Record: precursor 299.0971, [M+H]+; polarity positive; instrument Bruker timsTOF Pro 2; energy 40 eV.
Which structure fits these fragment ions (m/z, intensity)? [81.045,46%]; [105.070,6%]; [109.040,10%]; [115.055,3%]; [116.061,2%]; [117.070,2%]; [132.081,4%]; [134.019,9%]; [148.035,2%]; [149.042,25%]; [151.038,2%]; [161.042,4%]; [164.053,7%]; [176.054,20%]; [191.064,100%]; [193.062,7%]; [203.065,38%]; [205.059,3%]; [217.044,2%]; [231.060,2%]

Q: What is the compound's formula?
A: C15H14N4OS
Q: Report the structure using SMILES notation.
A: Cc1ccc(-c2csc(NC(=O)Cn3cccn3)n2)cc1
